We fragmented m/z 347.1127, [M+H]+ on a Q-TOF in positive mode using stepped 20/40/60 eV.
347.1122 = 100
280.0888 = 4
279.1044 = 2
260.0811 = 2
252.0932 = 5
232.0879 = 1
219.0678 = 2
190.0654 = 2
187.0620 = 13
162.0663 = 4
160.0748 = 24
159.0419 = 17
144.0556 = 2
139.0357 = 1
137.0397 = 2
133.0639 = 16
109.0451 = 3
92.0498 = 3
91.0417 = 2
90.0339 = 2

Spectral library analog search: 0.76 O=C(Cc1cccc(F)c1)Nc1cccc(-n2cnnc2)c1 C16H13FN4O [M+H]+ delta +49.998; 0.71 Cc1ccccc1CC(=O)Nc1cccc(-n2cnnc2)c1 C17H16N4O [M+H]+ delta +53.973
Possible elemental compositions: C19H22O2S2 (-2.0 ppm), C17H13F3N4O (+3.7 ppm), C16H21ClF2N2S (-8.0 ppm), C10H21Cl2FN6O2 (-9.5 ppm); 90 CHNOPSFCl formulas within 10 ppm
Identify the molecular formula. C17H13F3N4O
Which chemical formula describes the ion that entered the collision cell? C17H14F3N4O+
Substructure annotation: amide, benzene ring, trifluoromethyl
Structure, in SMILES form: O=C(Cc1ccccc1C(F)(F)F)Nc1cccc(-n2cnnc2)c1
